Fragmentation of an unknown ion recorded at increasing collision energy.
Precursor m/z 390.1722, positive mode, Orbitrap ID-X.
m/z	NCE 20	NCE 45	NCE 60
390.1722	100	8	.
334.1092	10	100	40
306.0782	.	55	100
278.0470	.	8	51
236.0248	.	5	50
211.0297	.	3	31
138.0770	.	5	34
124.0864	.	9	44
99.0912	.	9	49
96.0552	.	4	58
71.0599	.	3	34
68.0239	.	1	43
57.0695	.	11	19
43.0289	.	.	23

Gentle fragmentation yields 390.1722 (C14H22F6N5O+) as the main ion, while stronger fragmentation makes 306.0782 (C8H10F6N5O+) the main ion.
{"adduct": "[M+H]+", "fragments": "334.1092 C10H14F6N5O+; 306.0782 C8H10F6N5O+; 57.0695 C4H9+", "formula": "C14H21F6N5O", "smiles": "CCC(C)Nc1nc(OC(C(F)(F)F)C(F)(F)F)nc(N(CC)CC)n1"}
